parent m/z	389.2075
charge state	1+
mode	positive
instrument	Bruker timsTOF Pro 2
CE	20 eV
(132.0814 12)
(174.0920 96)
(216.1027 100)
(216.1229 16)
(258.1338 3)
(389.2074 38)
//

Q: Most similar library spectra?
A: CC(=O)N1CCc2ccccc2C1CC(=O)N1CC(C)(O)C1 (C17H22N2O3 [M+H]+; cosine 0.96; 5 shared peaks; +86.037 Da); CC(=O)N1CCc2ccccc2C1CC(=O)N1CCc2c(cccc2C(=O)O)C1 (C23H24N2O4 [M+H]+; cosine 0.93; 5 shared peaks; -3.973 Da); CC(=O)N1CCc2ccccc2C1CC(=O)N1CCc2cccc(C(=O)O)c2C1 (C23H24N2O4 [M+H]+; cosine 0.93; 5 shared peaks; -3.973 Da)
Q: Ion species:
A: [M+H]+
Q: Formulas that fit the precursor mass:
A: C27H26F2 (-0.1 ppm), C12H30F2N8S2 (-0.2 ppm), C21H28N2O5 (+1.0 ppm); 79 CHNOPSFCl formulas within 10 ppm
Q: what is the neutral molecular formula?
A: C21H28N2O5
Q: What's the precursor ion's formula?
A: C21H29N2O5+
Q: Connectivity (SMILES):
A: COC(C(=O)O)C1CCN(C(=O)CC2c3ccccc3CCN2C(C)=O)CC1
